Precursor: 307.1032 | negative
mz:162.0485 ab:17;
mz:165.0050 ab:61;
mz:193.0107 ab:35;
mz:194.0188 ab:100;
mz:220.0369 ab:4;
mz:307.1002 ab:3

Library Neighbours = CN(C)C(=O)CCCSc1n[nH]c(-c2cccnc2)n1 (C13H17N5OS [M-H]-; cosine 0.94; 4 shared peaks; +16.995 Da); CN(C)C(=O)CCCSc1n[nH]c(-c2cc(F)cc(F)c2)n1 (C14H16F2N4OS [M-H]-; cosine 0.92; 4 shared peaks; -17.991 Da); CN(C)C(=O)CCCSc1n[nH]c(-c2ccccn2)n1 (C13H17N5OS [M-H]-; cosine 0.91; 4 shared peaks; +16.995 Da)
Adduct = [M-H]-
Candidate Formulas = C14H17FN4OS (-0.8 ppm), C14H23ClFO2P (-1.1 ppm), C15H23Cl2FO (-1.7 ppm), C12H22FN2O2PS (-6.1 ppm), C15H26Cl2S (-8.9 ppm); 41 CHNOPSFCl formulas within 10 ppm
Formula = C14H17FN4OS
Fragments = 220.0369 C10H7FN3S-, 194.0188 C8H5FN3S-, 162.0485 C8H5FN3-
Neutral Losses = C4H9NO (morpholine) to 220.0369
Smiles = Fc1ccccc1-c1nnc(SCCN2CCOCC2)[nH]1
Instrument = Bruker timsTOF Pro 2
Collision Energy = 40 eV
Ccs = 175.5
